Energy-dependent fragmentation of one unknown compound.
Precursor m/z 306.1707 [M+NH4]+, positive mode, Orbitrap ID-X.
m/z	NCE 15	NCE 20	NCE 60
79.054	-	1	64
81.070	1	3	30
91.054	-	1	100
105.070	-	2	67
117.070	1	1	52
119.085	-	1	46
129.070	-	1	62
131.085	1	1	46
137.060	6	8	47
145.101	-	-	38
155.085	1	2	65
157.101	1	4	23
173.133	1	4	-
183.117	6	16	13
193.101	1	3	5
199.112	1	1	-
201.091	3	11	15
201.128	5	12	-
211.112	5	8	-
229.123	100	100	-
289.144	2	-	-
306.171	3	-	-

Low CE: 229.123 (C15H17O2+) most intense. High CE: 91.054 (C7H7+) most intense.
FRAGMENTS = 229.123 C15H17O2+; 201.128 C14H17O+; 201.091 C13H13O2+; 183.117 C14H15+; 157.101 C12H13+; 155.085 C12H11+; 145.101 C11H13+; 137.060 C8H9O2+
FORMULA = C17H20O4
SMILES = C=C1C(=O)OC2C1CCC(=C)C1CC(OC(C)=O)C(=C)C12
NAME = Zaluzanin D
